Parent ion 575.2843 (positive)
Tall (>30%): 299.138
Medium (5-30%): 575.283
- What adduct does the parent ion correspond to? [2M+Na]+
- Mass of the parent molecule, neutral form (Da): 276.1474
- Chemical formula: C15H20N2O3
- What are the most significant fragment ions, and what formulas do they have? 299.138 C15H20N2NaO3+
- Which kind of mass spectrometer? Bruker timsTOF Pro 2
- CE: 20 eV
- Collision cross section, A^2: 244.8
